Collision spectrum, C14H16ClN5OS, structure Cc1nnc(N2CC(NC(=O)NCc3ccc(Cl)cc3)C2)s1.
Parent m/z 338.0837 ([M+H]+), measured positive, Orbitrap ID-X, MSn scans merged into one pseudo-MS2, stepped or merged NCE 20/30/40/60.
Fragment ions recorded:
338.0834 378
197.0491 999
171.0699 381
154.0432 157
128.0276 210
125.0151 248
116.0276 32
113.0167 51
99.0009 294
89.0384 28
86.0058 76
71.9901 80
69.0446 116
59.9902 33
57.9745 57
42.0338 63
